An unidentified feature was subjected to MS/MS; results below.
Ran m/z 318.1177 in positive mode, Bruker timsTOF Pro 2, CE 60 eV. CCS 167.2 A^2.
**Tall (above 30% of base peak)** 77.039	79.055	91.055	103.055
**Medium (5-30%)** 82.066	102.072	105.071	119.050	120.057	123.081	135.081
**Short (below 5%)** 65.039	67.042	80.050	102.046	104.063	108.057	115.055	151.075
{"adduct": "[M+H]+", "formula": "C14H20FNO4S", "smiles": "COc1cc(C)c(S(=O)(=O)N2CC(F)CC2CO)cc1C"}
